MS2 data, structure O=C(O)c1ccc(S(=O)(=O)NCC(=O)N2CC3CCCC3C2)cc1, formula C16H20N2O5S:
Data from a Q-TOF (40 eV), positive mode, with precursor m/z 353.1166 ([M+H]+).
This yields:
strong (>30%): 95.0860 [C7H11+] 112.1127 [C7H14N+] 121.0292 [C7H5O2+] 138.0921 [C8H12NO+] 149.0363 184.9912 [C7H5O4S+]
medium (5-30%): 93.0706 [C7H9+] 110.0974 [C7H12N+] 124.1125 [C8H14N+] 139.0401 139.1242 [C8H15N2+] 198.0231 [C8H8NO3S+] 214.0176 [C8H8NO4S+] 353.1172 [C16H21N2O5S+]
weak (<5%): 81.0705 [C6H9+] 167.1187 [C9H15N2O+]
CCS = 186.6
